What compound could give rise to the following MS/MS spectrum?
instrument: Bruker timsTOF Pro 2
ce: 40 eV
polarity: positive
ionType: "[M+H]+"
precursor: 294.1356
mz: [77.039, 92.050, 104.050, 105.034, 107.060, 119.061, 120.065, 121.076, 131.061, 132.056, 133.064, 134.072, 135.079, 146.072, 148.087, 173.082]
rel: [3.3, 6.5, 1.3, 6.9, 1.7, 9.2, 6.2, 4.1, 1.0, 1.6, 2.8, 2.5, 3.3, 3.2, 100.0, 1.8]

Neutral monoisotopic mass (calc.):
293.1277
Key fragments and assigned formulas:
148.087 C8H10N3+; 121.076 C7H9N2+; 119.061 C7H7N2+; 92.050 C6H6N+; 77.039 C6H5+
Which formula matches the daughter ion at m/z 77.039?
C6H5+
What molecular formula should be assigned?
C16H15N5O
Ring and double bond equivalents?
12
Anyone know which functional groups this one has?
tertiary amine, benzene ring, pyrimidine
Structural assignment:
c1ccc(-c2nc(CN3CCc4cncnc4C3)no2)cc1
Which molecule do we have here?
5-phenyl-3-({5H,6H,7H,8H-pyrido[3,4-d]pyrimidin-7-yl}methyl)-1,2,4-oxadiazole
